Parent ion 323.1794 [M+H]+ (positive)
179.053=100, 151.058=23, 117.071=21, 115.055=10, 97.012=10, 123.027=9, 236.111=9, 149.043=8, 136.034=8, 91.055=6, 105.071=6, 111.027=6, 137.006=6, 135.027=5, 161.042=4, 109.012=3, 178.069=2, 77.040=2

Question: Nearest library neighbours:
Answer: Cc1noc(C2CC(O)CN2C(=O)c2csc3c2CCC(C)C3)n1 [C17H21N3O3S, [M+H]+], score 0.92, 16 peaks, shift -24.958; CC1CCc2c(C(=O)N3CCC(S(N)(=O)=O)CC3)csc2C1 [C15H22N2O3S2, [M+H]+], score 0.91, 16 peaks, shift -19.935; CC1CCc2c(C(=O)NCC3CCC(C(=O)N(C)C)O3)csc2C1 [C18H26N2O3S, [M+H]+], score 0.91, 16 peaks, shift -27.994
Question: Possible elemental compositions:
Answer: C17H26N2O2S (+1.9 ppm), C12H27ClN6S (+4.6 ppm), C17H23FN2O3 (+8.9 ppm), C12H24F2N6S (-9.3 ppm); 29 CHNOPSFCl formulas within 10 ppm
Question: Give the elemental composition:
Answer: C17H26N2O2S
Question: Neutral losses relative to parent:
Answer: C4H9NO (morpholine) to 236.111
Question: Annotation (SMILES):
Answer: CC1CCc2c(C(=O)NC(C)CN3CCOCC3)csc2C1
Question: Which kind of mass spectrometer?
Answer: Bruker timsTOF Pro 2
Question: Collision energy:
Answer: 60 eV
Question: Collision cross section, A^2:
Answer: 181.4
